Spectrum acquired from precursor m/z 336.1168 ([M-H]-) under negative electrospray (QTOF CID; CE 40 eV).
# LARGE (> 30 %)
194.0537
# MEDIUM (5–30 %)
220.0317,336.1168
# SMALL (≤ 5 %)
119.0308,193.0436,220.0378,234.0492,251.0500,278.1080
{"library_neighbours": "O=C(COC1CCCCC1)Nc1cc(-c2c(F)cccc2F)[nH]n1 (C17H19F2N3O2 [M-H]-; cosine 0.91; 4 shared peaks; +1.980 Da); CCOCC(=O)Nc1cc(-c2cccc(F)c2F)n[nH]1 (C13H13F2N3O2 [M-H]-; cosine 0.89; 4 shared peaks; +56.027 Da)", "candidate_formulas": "C8H19ClF3N7O2 (0.0 ppm), C17H21FNO3P (-0.7 ppm), C16H17F2N3O3 (+0.8 ppm), C14H25ClNO4P (+9.2 ppm); 61 CHNOPSFCl formulas within 10 ppm", "formula": "C16H17F2N3O3", "smiles": "O=C(COCC1CCCO1)Nc1cc(-c2c(F)cccc2F)[nH]n1"}
